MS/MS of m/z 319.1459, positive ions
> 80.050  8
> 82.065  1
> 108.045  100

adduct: [M+H]+
neutral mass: 318.1380
candidate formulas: C17H19FN2O3 (+2.1 ppm), C13H18N8S (+3.5 ppm), C16H24ClFO3 (-3.7 ppm), C9H23FN4O5S (+4.1 ppm), C12H20ClFN6O (+4.7 ppm); 45 CHNOPSFCl formulas within 10 ppm
formula: C17H19FN2O3
smiles: C(Oc1ccc(F)cc1NC(=O)c1cccn1C)C1CCCO1
instrument: Bruker timsTOF Pro 2
collision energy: stepped 20/40/60 eV
ccs: 170.4
